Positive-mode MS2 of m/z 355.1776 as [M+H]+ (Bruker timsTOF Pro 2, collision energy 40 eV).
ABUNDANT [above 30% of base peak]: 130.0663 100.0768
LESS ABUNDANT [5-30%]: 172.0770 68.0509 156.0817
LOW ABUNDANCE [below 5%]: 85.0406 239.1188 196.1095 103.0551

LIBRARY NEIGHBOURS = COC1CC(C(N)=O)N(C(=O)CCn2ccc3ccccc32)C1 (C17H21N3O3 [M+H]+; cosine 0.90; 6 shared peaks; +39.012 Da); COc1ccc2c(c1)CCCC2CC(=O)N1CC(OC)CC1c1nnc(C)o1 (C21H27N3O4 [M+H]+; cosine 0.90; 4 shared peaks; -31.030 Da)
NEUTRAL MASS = 354.1692
CANDIDATE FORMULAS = C11H24ClFN8O2 (+2.4 ppm), C19H22N4O3 (+3.2 ppm), C14H28F2N4S2 (-5.7 ppm); 51 CHNOPSFCl formulas within 10 ppm
FORMULA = C19H22N4O3
FRAGMENTS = 172.0770 C11H10NO+, 156.0817 C11H10N+, 130.0663 C9H8N+, 100.0768 C5H10NO+, 68.0509 C4H6N+
SMILES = c1cc2ccccc2n1CCC(=O)N1CC(OC)CC1c1nnc(C)o1
NAME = 3-(1H-indol-1-yl)-1-[(2R,4S)-4-methoxy-2-(5-methyl-1,3,4-oxadiazol-2-yl)pyrrolidin-1-yl]propan-1-one
